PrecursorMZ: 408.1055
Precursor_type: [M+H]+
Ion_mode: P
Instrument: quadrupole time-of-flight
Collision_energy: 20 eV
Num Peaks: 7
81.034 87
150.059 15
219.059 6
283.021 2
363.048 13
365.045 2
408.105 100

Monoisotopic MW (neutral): 407.0973. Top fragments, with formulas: 363.048 C16H15N2O4S2+; 219.059 C11H11N2OS+; 150.059 C5H12NO2S+; 81.034 C5H5O+. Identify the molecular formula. C18H21N3O4S2. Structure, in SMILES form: c1(SCCCS(=O)(=O)N(C)C)nc2ccccc2c(=O)n1Cc1ccco1.
